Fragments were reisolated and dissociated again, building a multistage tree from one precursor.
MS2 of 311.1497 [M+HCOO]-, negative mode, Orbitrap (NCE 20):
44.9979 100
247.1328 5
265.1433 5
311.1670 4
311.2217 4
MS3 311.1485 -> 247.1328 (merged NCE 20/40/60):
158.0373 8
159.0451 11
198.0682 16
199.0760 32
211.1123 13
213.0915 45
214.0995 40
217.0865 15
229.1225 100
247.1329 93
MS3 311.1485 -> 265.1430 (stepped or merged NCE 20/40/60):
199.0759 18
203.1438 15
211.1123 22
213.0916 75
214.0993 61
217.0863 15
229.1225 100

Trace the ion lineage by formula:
C16H23O6- -(CH4O3)-> C15H19O3-
C16H23O6- -(CH2O2)-> C15H21O4-
Determine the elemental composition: C15H22O4. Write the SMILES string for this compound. CC1=C2CC3C(CCC3(C)O)C(C)(O)CC2OC1=O. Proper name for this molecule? Zedoalactone c. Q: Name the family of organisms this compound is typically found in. Zingiberaceae.
